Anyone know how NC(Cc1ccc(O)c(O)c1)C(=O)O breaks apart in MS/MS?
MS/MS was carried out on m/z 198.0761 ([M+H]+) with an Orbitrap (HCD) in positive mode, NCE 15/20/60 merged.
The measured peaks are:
65.0387|13,
79.0543|12,
106.0654|8,
107.0494|41,
111.0443|19,
134.0605|8,
135.0442|20,
139.0390|40,
152.0706|100,
163.0391|8,
181.0497|37,
198.0763|15
